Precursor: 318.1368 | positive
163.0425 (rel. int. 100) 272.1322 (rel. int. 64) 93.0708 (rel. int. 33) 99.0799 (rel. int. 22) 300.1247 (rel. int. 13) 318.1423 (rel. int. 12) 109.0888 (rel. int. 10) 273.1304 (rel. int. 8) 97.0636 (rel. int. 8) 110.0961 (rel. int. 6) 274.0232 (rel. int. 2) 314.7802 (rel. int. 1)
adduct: [M+H]+
formula: C14H23NO5S
fragments: 272.1322 C13H22NO3S+; 163.0425 C6H11O3S+; 93.0708 C7H9+
neutral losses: CH2O2 (formic acid (or H2O + CO)) to 272.1322
smiles: O=C(O)C12CCCC1CN(S(=O)(=O)CC1CCOCC1)C2
instrument: Bruker timsTOF Pro 2
collision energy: 20 eV
ccs: 171.1
